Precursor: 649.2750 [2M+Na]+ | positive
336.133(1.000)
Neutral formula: C17H19N3O3. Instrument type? Bruker timsTOF Pro 2. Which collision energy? 40 eV. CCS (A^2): 259.8.
